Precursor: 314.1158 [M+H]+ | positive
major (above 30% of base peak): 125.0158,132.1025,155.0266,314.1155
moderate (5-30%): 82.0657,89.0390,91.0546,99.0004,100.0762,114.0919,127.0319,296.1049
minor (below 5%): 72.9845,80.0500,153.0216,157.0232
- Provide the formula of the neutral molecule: C15H20ClNO4
- Product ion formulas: 155.0266 C8H8ClO+; 132.1025 C6H14NO2+; 125.0158 C7H6Cl+
- If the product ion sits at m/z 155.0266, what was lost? C7H13NO3
- Indicative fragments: 125.0158 = chlorobenzyl; 91.0546 = benzyl/tropylium
- What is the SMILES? c1cc(Cl)cc(CC(=O)N2CC(OC)CC2CO)c1OC
- MS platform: Bruker timsTOF Pro 2
- Which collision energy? 20/40/60 eV combined
- CCS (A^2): 169.9
